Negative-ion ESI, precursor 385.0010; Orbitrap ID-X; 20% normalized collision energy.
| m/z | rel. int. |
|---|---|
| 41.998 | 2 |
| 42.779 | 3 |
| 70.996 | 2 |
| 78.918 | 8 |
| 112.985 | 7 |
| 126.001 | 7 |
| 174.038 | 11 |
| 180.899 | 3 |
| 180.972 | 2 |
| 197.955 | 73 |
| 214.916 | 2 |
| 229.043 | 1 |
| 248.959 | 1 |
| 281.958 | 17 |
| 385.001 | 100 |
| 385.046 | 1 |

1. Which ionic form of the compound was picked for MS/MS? [M-H]-
2. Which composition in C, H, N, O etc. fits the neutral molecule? C18H15BrN2OS
3. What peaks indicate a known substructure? 78.918 = bromide
4. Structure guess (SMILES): Cc1nc(-c2ccccc2)sc1CNC(=O)c1cccc(Br)c1
